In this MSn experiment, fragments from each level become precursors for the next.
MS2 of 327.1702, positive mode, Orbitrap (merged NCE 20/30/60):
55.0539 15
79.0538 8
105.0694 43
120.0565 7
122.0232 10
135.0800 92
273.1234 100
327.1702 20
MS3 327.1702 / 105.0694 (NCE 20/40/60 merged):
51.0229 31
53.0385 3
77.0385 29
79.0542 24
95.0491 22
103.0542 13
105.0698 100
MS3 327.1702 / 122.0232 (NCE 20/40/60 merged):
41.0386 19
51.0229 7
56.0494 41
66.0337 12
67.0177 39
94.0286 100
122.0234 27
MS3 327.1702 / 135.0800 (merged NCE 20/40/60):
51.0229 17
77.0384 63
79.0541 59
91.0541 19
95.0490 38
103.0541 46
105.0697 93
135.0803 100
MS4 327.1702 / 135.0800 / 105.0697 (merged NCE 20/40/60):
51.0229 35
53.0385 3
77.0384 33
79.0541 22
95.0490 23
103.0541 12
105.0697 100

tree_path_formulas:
C19H23N2O3+, minus C11H14N2O3 gives C8H9+
C19H23N2O3+, minus C13H19NO gives C6H4NO2+
C19H23N2O3+, minus C10H12N2O2 gives C9H11O+, minus CH2O gives C8H9+
Adduct	[M+H]+
Formula	C19H22N2O3
Smiles	COc1ccccc1CCNC(=O)c1ccnc(OCC2CC2)c1
